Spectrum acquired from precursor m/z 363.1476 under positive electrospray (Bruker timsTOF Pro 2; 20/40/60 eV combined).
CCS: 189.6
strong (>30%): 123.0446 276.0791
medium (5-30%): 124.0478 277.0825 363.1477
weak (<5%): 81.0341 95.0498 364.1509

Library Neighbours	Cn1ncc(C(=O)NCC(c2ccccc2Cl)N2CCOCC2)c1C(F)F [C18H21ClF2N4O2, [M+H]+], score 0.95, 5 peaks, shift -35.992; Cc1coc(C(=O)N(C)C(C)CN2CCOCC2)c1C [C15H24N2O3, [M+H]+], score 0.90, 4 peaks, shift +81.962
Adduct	[M+H]+
Formula	C19H23ClN2O3
Fragments	276.0791 C15H15ClNO2+; 123.0446 C7H7O2+; 81.0341 C5H5O+
Neutral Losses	C4H9NO (morpholine) to 276.0791
Rdbe	9
Smiles	Cc1cc(C(=O)NCC(c2ccc(Cl)cc2)N2CCOCC2)c(C)o1
Name	N-[2-(4-chlorophenyl)-2-(morpholin-4-yl)ethyl]-2,5-dimethylfuran-3-carboxamide
